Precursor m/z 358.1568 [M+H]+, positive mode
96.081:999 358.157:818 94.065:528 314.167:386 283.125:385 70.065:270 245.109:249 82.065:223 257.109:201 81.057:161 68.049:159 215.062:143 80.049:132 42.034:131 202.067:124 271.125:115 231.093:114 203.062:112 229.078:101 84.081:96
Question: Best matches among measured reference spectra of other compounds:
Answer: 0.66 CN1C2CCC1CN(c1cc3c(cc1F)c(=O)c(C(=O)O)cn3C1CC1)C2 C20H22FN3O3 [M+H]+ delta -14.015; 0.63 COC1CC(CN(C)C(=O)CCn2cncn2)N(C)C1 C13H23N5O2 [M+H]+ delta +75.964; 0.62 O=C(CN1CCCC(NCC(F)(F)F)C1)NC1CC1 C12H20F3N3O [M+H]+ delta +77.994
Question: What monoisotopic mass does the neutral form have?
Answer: 357.1489
Question: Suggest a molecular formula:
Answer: C19H20FN3O3
Question: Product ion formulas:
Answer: 314.167 C18H21FN3O+, 96.081 C6H10N+, 94.065 C6H8N+
Question: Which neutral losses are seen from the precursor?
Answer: CO2 (carbon dioxide) to 314.167
Question: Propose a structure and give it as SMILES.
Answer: CN1CC2CC1CN2c1cc2c(cc1F)c(=O)c(C(=O)O)cn2C1CC1
Question: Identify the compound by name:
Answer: Danofloxacin
Question: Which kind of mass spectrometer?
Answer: Orbitrap ID-X, MSn scans merged into one pseudo-MS2
Question: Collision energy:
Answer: stepped or merged NCE 20/40/45/60
